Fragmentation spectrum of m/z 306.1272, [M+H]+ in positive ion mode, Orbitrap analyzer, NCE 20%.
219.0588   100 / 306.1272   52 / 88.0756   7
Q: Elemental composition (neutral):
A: C15H19N3O2S
Q: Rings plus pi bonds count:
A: 8
Q: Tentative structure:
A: Cc1ccc2[nH]c(SCC(=O)N3CCOCC3)nc2c1C
